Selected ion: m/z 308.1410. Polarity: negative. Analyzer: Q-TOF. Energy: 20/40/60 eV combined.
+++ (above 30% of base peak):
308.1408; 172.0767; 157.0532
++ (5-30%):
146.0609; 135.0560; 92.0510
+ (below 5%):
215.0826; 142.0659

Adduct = [M-H]-
Formula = C18H19N3O2
Precursor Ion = C18H18N3O2-
Rdbe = 11
Groups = amide; lactam; benzene ring; pyridine
Smiles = Cc1ccc(C(=O)NC(C)c2ccc3c(c2)CC(=O)N3C)cn1
